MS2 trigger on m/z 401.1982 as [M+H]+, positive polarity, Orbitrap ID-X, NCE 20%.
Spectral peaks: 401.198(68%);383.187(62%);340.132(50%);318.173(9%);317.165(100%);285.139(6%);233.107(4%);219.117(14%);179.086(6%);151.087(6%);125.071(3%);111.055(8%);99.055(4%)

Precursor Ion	C24H25N4O2+
Formula	C24H24N4O2
Name	SHIN1
Smiles	Cc1[nH]nc2c1C(c1cc(CO)cc(-c3ccccc3)c1)(C(C)C)C(C#N)=C(N)O2
